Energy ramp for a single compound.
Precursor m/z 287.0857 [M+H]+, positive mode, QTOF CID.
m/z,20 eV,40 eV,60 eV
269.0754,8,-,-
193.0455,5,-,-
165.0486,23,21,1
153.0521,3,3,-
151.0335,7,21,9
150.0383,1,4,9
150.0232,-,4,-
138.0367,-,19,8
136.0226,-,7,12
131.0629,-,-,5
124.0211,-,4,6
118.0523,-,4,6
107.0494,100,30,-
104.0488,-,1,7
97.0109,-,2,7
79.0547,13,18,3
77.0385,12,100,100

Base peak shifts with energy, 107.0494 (C7H7O+) first, then 77.0385 (C6H5+) at the top of the ramp.
- Fragment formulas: 165.0486 C8H9N2S+, 151.0335 C7H7N2S+, 138.0367 C7H8NS+, 136.0226 C7H6NS+, 107.0494 C7H7O+, 79.0547 C6H7+, 77.0385 C6H5+
- Formula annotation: C15H14N2O2S
- What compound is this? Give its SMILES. Cc1sc(NC(=O)COc2ccccc2)c(C#N)c1C
- Name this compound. N-(3-cyano-4,5-dimethylthiophen-2-yl)-2-phenoxyacetamide
